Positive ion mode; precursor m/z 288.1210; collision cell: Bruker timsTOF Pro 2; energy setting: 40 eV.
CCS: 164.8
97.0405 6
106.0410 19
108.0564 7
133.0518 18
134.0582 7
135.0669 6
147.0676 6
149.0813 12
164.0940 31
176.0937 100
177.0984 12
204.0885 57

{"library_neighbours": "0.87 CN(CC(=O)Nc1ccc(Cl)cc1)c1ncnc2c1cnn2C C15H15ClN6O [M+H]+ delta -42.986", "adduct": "[M+H]+", "candidate_formulas": "C12H13N7O2 (+2.3 ppm), C11H17N3O6 (+6.9 ppm), C9H19F2N3O3S (+7.7 ppm), C14H22ClNOS (+9.3 ppm); 32 CHNOPSFCl formulas within 10 ppm", "formula": "C12H13N7O2", "fragments": "204.0885 C9H10N5O+, 176.0937 C8H10N5+, 164.0940 C7H10N5+, 147.0676 C7H7N4+, 135.0669 C6H7N4+, 133.0518 C6H5N4+, 97.0405 C4H5N2O+", "smiles": "O=C(Cn1cnc2c(N(C)C)ncnc21)Nc1ccon1"}
